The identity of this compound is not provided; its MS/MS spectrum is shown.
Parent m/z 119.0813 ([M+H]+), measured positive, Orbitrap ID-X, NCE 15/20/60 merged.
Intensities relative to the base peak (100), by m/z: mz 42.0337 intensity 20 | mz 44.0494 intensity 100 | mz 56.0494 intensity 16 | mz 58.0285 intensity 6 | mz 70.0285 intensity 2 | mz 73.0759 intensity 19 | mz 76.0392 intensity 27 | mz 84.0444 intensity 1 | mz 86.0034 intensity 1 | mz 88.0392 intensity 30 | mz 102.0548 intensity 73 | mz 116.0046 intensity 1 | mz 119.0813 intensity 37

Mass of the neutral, [M+H]+ basis: 119.0813 - 1.0073 = 118.0740 Da
One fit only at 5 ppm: C4H10N2O2 (error -1.7 ppm, ring plus double bond equivalents 1).
Given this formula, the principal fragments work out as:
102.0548 C4H8NO2+, loss of ammonia (H3N)
88.0392 C3H6NO2+, loss of methylamine (CH5N)
76.0392 C2H6NO2+, loss of C2H5N
73.0759 C3H9N2+, loss of formic acid (or H2O + CO) (CH2O2)
58.0285 C2H4NO+, loss of C2H7NO
56.0494 C3H6N+, loss of CH5NO2
44.0494 C2H6N+, loss of glycine (C2H5NO2)
42.0337 C2H4N+, loss of C2H7NO2
Here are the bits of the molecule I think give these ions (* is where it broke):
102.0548 *C(CNC)C(=O)O
88.0392 *CC(N)C(=O)O
76.0392 *C(N)C(=O)O
73.0759 *C(N)CNC
The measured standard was alpha-Amino-beta-methylaminopropionic acid (C4H10N2O2), SMILES CNCC(N)C(=O)O.
Identify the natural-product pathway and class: Amino acids and Peptides > Small peptides
Family-level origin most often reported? Cycadaceae
